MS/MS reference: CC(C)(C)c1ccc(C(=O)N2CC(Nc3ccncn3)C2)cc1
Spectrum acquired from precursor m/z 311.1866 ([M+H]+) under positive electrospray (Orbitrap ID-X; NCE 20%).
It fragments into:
strong (>30%): 311.187 [C18H23N4O+] 134.071 [C7H8N3+]
medium (5-30%): 161.096 [C11H13O+] 96.056 [C4H6N3+]
weak (<5%): 178.123 [C11H16NO+] 152.082 122.071 [C6H8N3+]
